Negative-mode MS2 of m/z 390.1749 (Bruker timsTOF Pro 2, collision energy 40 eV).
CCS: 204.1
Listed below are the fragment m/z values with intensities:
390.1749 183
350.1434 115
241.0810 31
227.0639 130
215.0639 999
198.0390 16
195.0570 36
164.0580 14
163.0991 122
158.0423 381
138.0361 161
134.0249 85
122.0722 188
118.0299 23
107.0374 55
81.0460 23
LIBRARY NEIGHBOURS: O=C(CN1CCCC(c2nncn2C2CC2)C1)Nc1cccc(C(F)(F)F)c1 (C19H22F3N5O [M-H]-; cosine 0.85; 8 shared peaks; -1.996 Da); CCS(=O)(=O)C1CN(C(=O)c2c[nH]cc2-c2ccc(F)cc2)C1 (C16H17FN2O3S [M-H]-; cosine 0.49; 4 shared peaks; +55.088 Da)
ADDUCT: [M-H]-
NEUTRAL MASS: 391.1820
FORMULA: C19H23F2N5O2
FRAGMENTS: 227.0639 C10H9F2N2O2-; 215.0639 C9H9F2N2O2-; 158.0423 C7H6F2NO-; 138.0361 C7H5FNO-; 122.0722 C6H8N3-
GROUPS: amide, tertiary amine, benzene ring, piperidine
SMILES: O=C(CN1CCCC(c2nncn2C2CC2)C1)Nc1ccc(OC(F)F)cc1
NAME: 2-[3-(4-cyclopropyl-4H-1,2,4-triazol-3-yl)piperidin-1-yl]-N-[4-(difluoromethoxy)phenyl]acetamide
